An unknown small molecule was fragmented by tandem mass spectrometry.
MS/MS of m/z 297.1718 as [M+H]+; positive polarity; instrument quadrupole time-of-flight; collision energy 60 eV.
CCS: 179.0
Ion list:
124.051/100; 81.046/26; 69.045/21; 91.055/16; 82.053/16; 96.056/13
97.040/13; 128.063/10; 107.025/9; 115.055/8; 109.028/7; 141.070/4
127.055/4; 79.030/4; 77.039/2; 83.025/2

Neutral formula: C17H20N4O
What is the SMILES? n1(C)cc(NC(=O)N2CC3(CCC3)C2c2ccccc2)cn1
